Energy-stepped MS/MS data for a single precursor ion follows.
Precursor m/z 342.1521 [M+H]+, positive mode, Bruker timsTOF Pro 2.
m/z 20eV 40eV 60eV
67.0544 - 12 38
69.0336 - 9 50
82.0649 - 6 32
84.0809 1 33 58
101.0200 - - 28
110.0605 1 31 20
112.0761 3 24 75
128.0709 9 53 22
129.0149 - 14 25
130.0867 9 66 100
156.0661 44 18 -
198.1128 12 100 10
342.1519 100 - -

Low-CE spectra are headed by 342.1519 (C17H22F2NO4+); high-CE spectra are headed by 130.0867 (C6H12NO2+).
fragments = 198.1128 C10H16NO3+, 130.0867 C6H12NO2+, 129.0149 C6H3F2O+, 128.0709 C6H10NO2+, 112.0761 C6H10NO+, 110.0605 C6H8NO+, 101.0200 C5H3F2+, 84.0809 C5H10N+
formula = C17H21F2NO4
smiles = CC(C)C(Oc1ccc(F)cc1F)C(=O)N1CCC(C(=O)O)CC1
